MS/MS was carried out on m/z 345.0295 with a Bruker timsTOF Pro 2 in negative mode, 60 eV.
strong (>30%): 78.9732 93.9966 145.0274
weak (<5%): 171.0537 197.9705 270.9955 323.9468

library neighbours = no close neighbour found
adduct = [M+Cl]-
neutral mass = 310.0599
formula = C11H13F3N2O3S
fragments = 145.0274 C7H4F3-; 93.9966 CH4NO2S-; 78.9732 HNO2S-
smiles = CS(=O)(=O)NCCNC(=O)c1ccc(C(F)(F)F)cc1
